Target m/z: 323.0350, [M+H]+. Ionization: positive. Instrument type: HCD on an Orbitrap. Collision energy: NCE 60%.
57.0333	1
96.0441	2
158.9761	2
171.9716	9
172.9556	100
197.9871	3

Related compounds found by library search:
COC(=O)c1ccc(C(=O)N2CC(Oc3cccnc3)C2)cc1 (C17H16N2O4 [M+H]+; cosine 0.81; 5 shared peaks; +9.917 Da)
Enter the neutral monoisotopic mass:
322.0276
So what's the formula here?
C15H12Cl2N2O2
What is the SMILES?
O=C(c1ccc(Cl)cc1Cl)N1CC(Oc2ccncc2)C1
